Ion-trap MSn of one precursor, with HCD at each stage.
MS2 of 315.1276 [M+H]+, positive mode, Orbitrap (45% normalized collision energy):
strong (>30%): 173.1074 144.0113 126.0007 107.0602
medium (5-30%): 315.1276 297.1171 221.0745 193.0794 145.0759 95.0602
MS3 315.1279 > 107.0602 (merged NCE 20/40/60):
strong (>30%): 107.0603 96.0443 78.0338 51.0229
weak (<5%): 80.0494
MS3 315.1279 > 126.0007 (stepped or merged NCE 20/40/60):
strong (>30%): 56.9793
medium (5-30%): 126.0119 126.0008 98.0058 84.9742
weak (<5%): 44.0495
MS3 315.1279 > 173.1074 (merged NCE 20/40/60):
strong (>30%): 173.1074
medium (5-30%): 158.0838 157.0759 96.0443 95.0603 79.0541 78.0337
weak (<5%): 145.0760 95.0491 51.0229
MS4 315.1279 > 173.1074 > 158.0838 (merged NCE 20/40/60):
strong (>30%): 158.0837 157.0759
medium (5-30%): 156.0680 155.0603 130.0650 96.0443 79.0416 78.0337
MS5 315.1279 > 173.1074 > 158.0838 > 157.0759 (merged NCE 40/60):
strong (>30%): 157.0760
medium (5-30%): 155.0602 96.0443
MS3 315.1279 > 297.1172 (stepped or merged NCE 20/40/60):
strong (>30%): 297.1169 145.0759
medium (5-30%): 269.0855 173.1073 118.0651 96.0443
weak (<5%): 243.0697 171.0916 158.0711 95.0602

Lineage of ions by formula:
C16H19N4OS+ -(C10H12N2OS)-> C6H7N2+
C16H19N4OS+ -(C11H15N3)-> C5H4NOS+
C16H19N4OS+ -(C5H6N2OS)-> C11H13N2+ -(CH3)-> C10H10N2+ -(H)-> C10H9N2+
C16H19N4OS+ -(H2O)-> C16H17N4S+
formula	C16H18N4OS
smiles	Cc1nc(C(=O)N2CCC3CN(c4ccccn4)CC32)cs1
